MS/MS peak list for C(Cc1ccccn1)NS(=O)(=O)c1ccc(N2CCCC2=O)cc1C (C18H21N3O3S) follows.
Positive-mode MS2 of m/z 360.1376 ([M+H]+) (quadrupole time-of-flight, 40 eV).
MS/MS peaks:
Product m/z    Int.           label
--------------------------------------------
174.0921       100            C11H12NO+
190.0869       32
146.0973       22             C10H12N+
185.0384       20
106.0663       8              C7H8N+
121.0770       8              C7H9N2+
119.0618       4              C7H7N2+
118.0657       4              C8H8N+
176.1076       4              C11H14NO+
131.0857       3              C10H11+
238.0538       3              C11H12NO3S+
129.0712       3              C10H9+
